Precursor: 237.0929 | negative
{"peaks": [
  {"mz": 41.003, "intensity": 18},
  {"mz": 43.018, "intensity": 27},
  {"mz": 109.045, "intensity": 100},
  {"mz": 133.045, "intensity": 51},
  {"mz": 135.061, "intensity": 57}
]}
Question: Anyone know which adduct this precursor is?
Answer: [M-H]-
Question: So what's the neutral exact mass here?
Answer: 238.1005
Question: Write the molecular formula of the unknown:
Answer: C13H15FO3
Question: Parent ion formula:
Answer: C13H14FO3-
Question: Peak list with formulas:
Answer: 135.061 C9H8F-, 133.045 C9H6F-, 109.045 C7H6F-
Question: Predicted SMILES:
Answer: O=C(O)C1(Cc2ccc(F)cc2)CCCCO1
Question: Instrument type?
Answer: Orbitrap ID-X
Question: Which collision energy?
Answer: NCE 60
